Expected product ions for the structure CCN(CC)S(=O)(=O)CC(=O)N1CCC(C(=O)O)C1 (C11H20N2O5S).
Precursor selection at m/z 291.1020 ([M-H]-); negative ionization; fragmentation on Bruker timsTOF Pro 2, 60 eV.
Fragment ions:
mz,intensity
114.0555,100
103.9568,60
138.0560,59
79.9567,40
118.9676,26
122.0280,17
78.9849,17
148.0081,6
96.0446,5
107.0044,3
63.9608,2
98.0599,2
Collision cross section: 184.7
